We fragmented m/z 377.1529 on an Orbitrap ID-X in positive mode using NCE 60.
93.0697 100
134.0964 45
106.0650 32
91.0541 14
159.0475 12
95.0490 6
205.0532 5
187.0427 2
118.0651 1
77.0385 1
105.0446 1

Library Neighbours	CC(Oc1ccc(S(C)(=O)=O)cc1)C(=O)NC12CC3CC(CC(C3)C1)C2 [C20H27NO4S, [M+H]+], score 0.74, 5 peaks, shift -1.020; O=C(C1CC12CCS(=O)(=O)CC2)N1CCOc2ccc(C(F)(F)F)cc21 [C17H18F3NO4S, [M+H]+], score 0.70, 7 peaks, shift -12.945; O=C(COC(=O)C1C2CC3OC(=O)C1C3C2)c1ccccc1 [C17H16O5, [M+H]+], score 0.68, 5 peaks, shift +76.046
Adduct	[M+H]+
Candidate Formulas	C19H24N2O4S (-0.1 ppm), C19H30ClFS2 (-1.4 ppm), C16H22F6O3 (-4.5 ppm); 59 CHNOPSFCl formulas within 5 ppm
Formula	C19H24N2O4S
Precursor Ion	C19H25N2O4S+
Rdbe	9
Smiles	O=C(NCC(=O)N1CCCc2ccccc21)C1CC12CCS(=O)(=O)CC2
